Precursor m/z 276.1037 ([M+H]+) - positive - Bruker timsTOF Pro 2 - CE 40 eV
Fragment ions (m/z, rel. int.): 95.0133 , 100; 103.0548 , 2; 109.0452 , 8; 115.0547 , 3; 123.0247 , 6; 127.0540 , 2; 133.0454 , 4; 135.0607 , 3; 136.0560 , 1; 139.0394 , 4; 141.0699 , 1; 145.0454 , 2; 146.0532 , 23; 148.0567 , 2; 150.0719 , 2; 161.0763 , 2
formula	C15H14FNO3
smiles	C1COC(c2ccc(F)cc2)CN1C(=O)c1ccco1
